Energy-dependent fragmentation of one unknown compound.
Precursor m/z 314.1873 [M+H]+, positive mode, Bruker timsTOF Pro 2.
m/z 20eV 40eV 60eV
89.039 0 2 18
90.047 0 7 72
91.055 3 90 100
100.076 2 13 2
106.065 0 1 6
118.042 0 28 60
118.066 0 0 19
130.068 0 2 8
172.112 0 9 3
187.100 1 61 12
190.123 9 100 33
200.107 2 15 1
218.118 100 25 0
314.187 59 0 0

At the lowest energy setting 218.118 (C13H16NO2+) is the base peak; at the highest, 91.055 (C7H7+) is.
FORMULA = C18H23N3O2
SMILES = Cc1cc(C)n(Cc2ccc(C(=O)N3CCC(CO)C3)cc2)n1
